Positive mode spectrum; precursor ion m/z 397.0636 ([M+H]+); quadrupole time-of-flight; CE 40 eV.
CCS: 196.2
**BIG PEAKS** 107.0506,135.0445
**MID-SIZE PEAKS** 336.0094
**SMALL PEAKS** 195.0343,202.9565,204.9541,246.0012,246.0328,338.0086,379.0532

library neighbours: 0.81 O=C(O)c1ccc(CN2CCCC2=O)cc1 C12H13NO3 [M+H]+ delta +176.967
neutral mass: 396.0547
candidate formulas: C14H14FN6O3PS (-1.6 ppm), C15H11ClF6N4 (-3.3 ppm), C17H17ClN2O5S (+4.2 ppm), C11H16N4O10S (-6.0 ppm), C14H17FO10S (+9.3 ppm); 233 CHNOPSFCl formulas within 10 ppm
formula: C17H17ClN2O5S
neutral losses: H2O (water) to 379.0532
rdbe: 10
name: 4-({[2-chloro-5-(dimethylsulfamoyl)phenyl]formamido}methyl)benzoic acid
smiles: CN(C)S(=O)(=O)c1ccc(Cl)c(C(=O)NCc2ccc(C(=O)O)cc2)c1
